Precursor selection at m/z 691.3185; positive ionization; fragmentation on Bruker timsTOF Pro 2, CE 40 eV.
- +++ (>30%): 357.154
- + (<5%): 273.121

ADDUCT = [2M+Na]+
NEUTRAL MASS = 334.1641
PRECURSOR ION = C32H44N8NaO8+
FORMULA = C16H22N4O4
RDBE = 8
GROUPS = amide; imide
SMILES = Cc1nc(C2(NC(=O)CCN3C(=O)CCC3=O)CCCCC2)no1
NAME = 3-(2,5-dioxopyrrolidin-1-yl)-N-[1-(5-methyl-1,2,4-oxadiazol-3-yl)cyclohexyl]propanamide
